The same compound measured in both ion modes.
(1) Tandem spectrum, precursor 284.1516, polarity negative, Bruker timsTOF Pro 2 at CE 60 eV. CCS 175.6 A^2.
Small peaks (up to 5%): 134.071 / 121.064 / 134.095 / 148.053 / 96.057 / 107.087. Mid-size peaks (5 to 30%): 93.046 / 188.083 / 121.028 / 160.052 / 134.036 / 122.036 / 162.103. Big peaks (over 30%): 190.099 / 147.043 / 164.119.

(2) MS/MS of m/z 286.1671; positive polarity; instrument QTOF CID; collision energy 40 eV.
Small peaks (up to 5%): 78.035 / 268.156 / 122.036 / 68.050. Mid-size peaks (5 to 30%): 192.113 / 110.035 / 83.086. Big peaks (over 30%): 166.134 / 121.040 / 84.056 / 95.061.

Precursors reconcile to 285.1589 from 284.1516 as [M-H]-; 285.1598 from 286.1671 as [M+H]+.
{"formula": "C15H19N5O", "fragments": "from the [M-H]- precursor, 190.099 C10H12N3O-; 188.083 C10H10N3O-; 164.119 C9H14N3-; 147.043 C7H5N3O-; 93.046 C5H5N2-", "smiles": "O=C(Nc1cccnc1)Nc1cc(C2CCCCC2)[nH]n1"}
